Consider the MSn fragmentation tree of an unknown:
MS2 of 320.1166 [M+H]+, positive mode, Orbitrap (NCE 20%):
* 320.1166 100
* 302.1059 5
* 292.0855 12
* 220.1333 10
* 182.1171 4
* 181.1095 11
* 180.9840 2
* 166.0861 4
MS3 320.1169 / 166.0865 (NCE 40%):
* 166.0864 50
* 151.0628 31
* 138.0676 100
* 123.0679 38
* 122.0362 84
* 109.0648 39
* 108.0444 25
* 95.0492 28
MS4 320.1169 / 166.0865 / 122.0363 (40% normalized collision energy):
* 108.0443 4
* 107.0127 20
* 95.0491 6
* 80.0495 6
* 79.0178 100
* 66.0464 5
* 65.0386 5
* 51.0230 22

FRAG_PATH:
C13H22NO6S+, minus C4H10O4S gives C9H12NO2+, minus C2H6N gives C7H6O2+
{"formula": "C13H21NO6S", "class": "Benzene and substituted derivatives / Methoxybenzenes", "smiles": "O=S(=O)(O)CC(O)CN(CC)c1cc(OC)cc(OC)c1", "name": "DAOS"}
